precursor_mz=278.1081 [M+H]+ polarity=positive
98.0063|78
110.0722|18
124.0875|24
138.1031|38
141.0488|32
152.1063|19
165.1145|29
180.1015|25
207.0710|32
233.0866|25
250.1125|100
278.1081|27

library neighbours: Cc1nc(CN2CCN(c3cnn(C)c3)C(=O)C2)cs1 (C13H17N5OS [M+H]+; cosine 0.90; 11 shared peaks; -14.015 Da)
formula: C12H15N5OS
precursor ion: C12H16N5OS+
fragments: 250.1125 C11H16N5S+; 165.1145 C8H13N4+; 141.0488 C6H9N2S+; 138.1031 C7H12N3+; 98.0063 C4H4NS+
groups: lactam, tertiary amine, piperazine, pyrazole, thiazole
smiles: c1nc(CN2CCN(c3cnn(C)c3)C(=O)C2)cs1
instrument: Bruker timsTOF Pro 2
collision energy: stepped 20/40/60 eV
ccs: 167.1
